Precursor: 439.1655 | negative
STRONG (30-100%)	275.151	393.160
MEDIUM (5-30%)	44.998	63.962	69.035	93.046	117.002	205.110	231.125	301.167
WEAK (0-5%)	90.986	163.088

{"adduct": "[M+HCOO]-", "formula": "C18H26N4O4S", "precursor_ion": "C19H27N4O6S-", "smiles": "c1c(C(=O)N2CCN(C3CCS(=O)(=O)C3)CC2)ccnc1NC(=O)C(C)C", "instrument": "Orbitrap ID-X, MSn scans merged into one pseudo-MS2", "collision_energy": "stepped or merged NCE 15/20/40/60"}
